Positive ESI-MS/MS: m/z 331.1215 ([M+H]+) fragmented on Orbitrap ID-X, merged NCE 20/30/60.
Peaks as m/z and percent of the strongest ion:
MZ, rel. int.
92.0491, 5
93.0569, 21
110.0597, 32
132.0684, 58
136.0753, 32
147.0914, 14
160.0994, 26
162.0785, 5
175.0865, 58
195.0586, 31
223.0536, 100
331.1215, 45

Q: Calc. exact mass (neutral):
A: 330.1150
Q: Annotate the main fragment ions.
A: 223.0536 C10H11N2O2S+, 195.0586 C9H11N2OS+, 175.0865 C10H11N2O+, 160.0994 C10H12N2+, 132.0684 C8H8N2+
Q: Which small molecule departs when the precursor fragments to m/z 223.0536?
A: C6H8N2
Q: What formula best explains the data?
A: C16H18N4O2S
Q: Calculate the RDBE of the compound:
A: 10
Q: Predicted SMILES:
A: Cc1nc2n(c(=O)c1C)C(CC(=O)NCc1ccccn1)CS2
